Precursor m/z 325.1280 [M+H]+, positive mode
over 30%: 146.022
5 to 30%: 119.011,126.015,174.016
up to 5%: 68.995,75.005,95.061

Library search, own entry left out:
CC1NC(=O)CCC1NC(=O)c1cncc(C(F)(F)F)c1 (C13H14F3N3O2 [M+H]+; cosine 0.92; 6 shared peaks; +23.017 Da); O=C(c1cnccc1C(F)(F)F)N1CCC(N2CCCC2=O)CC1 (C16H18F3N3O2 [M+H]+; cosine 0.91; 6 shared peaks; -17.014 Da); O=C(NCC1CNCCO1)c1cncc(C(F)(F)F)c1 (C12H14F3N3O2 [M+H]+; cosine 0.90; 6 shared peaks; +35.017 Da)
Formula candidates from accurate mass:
C14H22F2O4S (+0.1 ppm), C15H15F3N4O (+2.9 ppm), C10H21F4N2O3P (-5.8 ppm); 53 CHNOPSFCl formulas within 10 ppm
Anyone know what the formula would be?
C15H15F3N4O
Groups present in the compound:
amide, pyridine, piperidine, pyrazole, trifluoromethyl
Assigned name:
3-[4-(1H-pyrazol-5-yl)piperidine-1-carbonyl]-4-(trifluoromethyl)pyridine
SMILES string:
FC(F)(F)c1ccncc1C(=O)N1CCC(c2ccn[nH]2)CC1
Instrument:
Bruker timsTOF Pro 2
Energy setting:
60 eV
